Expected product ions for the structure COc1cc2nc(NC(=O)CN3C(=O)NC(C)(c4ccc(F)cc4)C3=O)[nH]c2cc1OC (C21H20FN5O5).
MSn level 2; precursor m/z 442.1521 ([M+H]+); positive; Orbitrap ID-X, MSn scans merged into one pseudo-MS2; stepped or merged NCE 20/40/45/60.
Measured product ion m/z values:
178.061  1000; 194.092  477; 150.066  382; 109.045  251; 105.045  124; 108.044  117; 83.029  111; 80.049  82
